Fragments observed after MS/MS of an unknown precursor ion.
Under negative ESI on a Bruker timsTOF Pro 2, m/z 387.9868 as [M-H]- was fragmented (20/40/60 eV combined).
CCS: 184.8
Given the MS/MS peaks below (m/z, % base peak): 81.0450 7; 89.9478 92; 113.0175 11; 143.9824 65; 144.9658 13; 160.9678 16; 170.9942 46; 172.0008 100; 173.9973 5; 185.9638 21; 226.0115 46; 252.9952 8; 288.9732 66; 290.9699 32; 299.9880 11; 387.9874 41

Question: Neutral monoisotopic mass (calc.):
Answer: 388.9939
Question: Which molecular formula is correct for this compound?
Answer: C13H13Cl2N5OS2
Question: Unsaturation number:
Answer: 9
Question: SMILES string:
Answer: c1(Cl)cc(Cl)cnc1NC(=O)C(C)Sc1nnc(NC2CC2)s1
Question: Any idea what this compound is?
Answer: 2-{[5-(cyclopropylamino)-1,3,4-thiadiazol-2-yl]sulfanyl}-N-(3,5-dichloropyridin-2-yl)propanamide
